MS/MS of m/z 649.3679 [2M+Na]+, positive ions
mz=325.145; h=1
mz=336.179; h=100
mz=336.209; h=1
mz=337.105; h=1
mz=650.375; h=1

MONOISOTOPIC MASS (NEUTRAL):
313.1889
Empirical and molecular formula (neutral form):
C16H27NO5
Peak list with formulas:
336.179 C16H27NNaO5+
Instrument:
Bruker timsTOF Pro 2
Collision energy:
20 eV
Collision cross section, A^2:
247.1
